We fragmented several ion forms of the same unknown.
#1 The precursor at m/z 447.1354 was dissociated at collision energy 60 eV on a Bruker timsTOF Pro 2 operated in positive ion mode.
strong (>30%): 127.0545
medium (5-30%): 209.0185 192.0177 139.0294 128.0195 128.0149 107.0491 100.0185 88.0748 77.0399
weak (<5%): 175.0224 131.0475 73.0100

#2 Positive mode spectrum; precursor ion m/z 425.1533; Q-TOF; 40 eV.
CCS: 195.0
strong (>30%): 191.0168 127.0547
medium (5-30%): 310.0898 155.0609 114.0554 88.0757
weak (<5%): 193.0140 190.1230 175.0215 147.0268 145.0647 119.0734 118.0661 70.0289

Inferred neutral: 424.1462 from 447.1354 as [M+Na]+; 424.1460 from 425.1533 as [M+H]+
{"formula": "C23H24N2O4S", "fragments": "from the [M+H]+ precursor, 191.0168 C10H7O2S+, 155.0609 C10H7N2+, 127.0547 C10H7+, 114.0554 C5H8NO2+, 88.0757 C4H10NO+", "smiles": "O=C(C(Cc1ccccc1)NS(=O)(=O)c1ccc2ccccc2c1)N1CCOCC1"}
